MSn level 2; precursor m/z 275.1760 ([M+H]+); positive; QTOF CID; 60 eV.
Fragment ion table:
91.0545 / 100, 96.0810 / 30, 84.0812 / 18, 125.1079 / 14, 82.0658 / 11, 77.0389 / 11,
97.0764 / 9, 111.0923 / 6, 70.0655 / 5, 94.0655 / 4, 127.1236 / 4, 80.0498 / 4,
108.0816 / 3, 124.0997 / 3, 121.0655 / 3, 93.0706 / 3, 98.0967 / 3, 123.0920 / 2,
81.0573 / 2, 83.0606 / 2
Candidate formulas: C13H23FN2O3 (-2.0 ppm), C16H22N2O2 (+2.2 ppm), C14H27O3P (-3.9 ppm), C15H27ClO2 (-4.5 ppm), C11H22F4N2O (+6.9 ppm); 8 CHNOPSFCl formulas within 10 ppm. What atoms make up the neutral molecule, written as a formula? C16H22N2O2. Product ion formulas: 125.1079 C7H13N2+; 96.0810 C6H10N+; 91.0545 C7H7+; 84.0812 C5H10N+; 82.0658 C5H8N+. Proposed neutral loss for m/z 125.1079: C9H10O2. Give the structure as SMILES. Cc1cccc(OCC(=O)N2CCN3CCCC3C2)c1. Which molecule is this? 2-(3-methylphenoxy)-1-{octahydropyrrolo[1,2-a]pyrazin-2-yl}ethan-1-one.
